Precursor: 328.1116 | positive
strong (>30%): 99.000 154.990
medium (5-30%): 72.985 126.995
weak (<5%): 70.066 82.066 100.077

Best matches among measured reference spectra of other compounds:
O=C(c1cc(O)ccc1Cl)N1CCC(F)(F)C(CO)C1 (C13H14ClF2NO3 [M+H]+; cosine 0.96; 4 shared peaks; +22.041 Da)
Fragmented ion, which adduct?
[M+H]+
Neutral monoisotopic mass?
327.1037
Which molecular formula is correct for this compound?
C16H19ClFNO3
For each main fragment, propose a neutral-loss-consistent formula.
126.995 C6H4ClO+, 99.000 C5H4Cl+, 82.066 C5H8N+
Loss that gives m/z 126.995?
C10H16FNO2
Functional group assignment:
amide; alcohol; benzene ring; pyrrolidine; aryl chloride
Inferred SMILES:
C(O)C1(F)CCN(C(=O)c2ccc(OC3CCC3)cc2Cl)C1
Which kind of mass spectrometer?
Bruker timsTOF Pro 2
Which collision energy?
60 eV
CCS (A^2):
178.2
